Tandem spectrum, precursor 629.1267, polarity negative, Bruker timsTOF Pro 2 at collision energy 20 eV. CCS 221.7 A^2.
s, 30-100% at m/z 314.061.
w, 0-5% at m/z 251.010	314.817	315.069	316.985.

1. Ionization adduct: [2M-H]-
2. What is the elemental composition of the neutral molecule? C14H15ClFNO4
